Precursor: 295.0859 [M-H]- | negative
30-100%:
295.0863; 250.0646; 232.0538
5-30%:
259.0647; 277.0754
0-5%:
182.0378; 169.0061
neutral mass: 296.0928
candidate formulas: C14H17ClN2O3 (+1.4 ppm), C9H18Cl2N6O (+4.3 ppm), C12H13F5N2O (-5.5 ppm), C9H14F6N2O2 (-9.4 ppm), C12H16ClF3N2O (+9.6 ppm); 40 CHNOPSFCl formulas within 10 ppm
formula: C14H17ClN2O3
precursor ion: C14H16ClN2O3-
neutral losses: H4O2 (two waters) to 259.0647, CH3NO (formamide (or NH3 + CO)) to 250.0646
groups: amide, alcohol, benzene ring, piperidine, aryl chloride
smiles: Cc1cc(C(=O)N2CCCC(O)(C(N)=O)C2)ccc1Cl
instrument: Bruker timsTOF Pro 2
collision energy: 20 eV
ccs: 167.8
